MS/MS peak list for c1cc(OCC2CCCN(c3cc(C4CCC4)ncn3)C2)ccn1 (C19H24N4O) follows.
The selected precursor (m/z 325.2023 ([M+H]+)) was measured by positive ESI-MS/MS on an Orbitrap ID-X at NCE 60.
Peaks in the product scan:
strong (>30%): 148.0866 [C8H10N3+] 176.1180 [C10H14N3+] 202.1336 [C12H16N3+]
medium (5-30%): 81.0696 [C6H9+] 133.0757 [C8H9N2+] 134.0709 [C7H8N3+] 162.1023 [C9H12N3+] 174.1024 [C10H12N3+] 230.1649 [C14H20N3+]
weak (<5%): 149.0943 [C8H11N3+] 188.1180 [C11H14N3+] 216.1494 [C13H18N3+]
